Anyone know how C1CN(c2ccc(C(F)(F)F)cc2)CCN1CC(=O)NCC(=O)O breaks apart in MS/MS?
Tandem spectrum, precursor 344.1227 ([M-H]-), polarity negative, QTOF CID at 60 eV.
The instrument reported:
|Mass|Abund|annotation|
|:-:|:-:|:-:|
|74.025|100|C2H4NO2-|
|99.057|5|C4H7N2O-|
|126.033|10||
|140.029|5||
|145.028|11|C7H4F3-|
|148.056|5|C9H7FN-|
|160.038|31|C7H5F3N-|
|166.048|8|C9H6F2N-|
|186.051|3||
|186.056|3||
